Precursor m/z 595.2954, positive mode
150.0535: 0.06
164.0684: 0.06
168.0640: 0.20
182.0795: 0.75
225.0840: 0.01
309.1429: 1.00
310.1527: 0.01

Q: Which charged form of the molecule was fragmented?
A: [2M+Na]+
Q: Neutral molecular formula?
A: C13H22N2O5
Q: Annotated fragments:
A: 309.1429 C13H22N2NaO5+, 182.0795 C7H13NNaO3+, 168.0640 C6H11NNaO3+
Q: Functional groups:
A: carboxylic acid, amide, morpholine
Q: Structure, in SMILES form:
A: CC(C)(C)C(=O)NCC(=O)N1CCOCC1CC(=O)O
Q: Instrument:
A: Bruker timsTOF Pro 2
Q: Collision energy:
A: 60 eV
Q: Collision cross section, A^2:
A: 231.8
